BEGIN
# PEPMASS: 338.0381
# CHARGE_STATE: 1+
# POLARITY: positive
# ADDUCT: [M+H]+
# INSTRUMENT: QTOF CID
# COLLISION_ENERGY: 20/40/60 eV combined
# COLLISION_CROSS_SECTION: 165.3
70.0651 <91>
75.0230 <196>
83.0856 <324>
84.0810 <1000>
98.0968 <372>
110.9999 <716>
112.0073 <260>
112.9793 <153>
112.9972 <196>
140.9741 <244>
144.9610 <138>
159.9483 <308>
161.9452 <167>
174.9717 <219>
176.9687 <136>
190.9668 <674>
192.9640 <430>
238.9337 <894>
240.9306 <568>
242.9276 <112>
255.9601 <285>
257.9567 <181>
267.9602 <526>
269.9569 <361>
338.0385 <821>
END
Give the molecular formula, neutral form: C13H17Cl2NO3S
Give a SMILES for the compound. c1cc(Cl)c(Cl)c(OC)c1S(=O)(=O)N1CCCCC1C
